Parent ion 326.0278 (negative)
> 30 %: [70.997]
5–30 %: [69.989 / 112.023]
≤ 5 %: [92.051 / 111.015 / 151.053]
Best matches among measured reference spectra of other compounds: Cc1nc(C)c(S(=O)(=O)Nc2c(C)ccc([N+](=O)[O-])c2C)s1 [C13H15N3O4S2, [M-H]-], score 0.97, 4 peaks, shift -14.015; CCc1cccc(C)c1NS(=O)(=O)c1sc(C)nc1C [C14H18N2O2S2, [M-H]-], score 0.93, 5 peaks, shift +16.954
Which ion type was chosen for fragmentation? [M-H]-
Possible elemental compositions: C12H13N3O4S2 (+1.0 ppm), C15H12F3NS2 (-3.8 ppm), C8H14Cl2F3N3O3 (-4.1 ppm), C9H18Cl2F2NO3P (-5.7 ppm); 89 CHNOPSFCl formulas within 10 ppm
Molecular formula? C12H13N3O4S2
Assigned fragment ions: 112.023 C5H6NS-; 92.051 C6H6N-
What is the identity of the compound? 2,4-dimethyl-N-(2-methyl-3-nitrophenyl)-1,3-thiazole-5-sulfonamide
Proposed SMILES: Cc1nc(C)c(S(=O)(=O)Nc2cccc([N+](=O)[O-])c2C)s1
MS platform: Bruker timsTOF Pro 2
Which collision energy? 60 eV
CCS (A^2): 169.3
